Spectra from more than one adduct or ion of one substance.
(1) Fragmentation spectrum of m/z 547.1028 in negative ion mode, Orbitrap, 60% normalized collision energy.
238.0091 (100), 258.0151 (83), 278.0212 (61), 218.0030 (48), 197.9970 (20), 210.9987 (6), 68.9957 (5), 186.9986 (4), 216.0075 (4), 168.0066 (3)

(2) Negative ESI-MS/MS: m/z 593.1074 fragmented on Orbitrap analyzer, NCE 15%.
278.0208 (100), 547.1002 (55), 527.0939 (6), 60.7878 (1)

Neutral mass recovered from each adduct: 548.1101 from 547.1028 as [M-H]-, 548.1092 from 593.1074 as [M+HCOO]-.
1. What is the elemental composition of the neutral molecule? C23H16F8N4O3
2. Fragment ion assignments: from the [M+HCOO]- precursor, 547.1002 C23H15F8N4O3-, 527.0939 C23H14F7N4O3-
3. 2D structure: CNC(=O)c1cc(Oc2ccc(NC(=O)Nc3cc(C(F)(C(F)(F)F)C(F)(F)F)ccc3F)cc2)ccn1
4. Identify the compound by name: APS6-45
